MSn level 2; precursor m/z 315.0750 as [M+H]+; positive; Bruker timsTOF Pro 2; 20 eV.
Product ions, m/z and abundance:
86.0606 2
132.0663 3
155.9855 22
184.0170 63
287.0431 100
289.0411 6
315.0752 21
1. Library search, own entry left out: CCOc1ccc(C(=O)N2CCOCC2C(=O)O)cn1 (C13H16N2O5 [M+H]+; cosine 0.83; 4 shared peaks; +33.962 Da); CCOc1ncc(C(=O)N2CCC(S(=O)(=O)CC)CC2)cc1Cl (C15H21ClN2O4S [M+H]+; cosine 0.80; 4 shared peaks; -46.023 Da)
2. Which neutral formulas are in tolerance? C13H15ClN2O5 (+2.5 ppm), C10H17F2N2O3PS (+3.7 ppm), C7H15F5N4S2 (+6.0 ppm), C11H19FO5S2 (+6.1 ppm), C10H6F4N8 (+8.2 ppm); 72 CHNOPSFCl formulas within 10 ppm
3. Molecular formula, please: C13H15ClN2O5
4. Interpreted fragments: 287.0431 C11H12ClN2O5+, 184.0170 C8H7ClNO2+, 155.9855 C6H3ClNO2+, 132.0663 C5H10NO3+
5. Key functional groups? carboxylic acid; amide; pyridine; morpholine; aryl chloride
6. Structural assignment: CCOc1ncc(C(=O)N2CCOCC2C(=O)O)cc1Cl
